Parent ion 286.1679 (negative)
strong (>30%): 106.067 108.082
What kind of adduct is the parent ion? [M-H]-. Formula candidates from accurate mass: C15H21N5O (+2.0 ppm), C12H22FN5O2 (-2.0 ppm), C13H26N3O2P (-3.8 ppm), C14H26ClN3O (-4.4 ppm), C14H25NO5 (+6.6 ppm); 10 CHNOPSFCl formulas within 10 ppm. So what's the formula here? C15H21N5O. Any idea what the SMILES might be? Cc1ccc(NCCNC(=O)C2(C#N)CCCCC2)nn1. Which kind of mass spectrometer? Bruker timsTOF Pro 2. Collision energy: 40 eV. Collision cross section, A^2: 174.8.
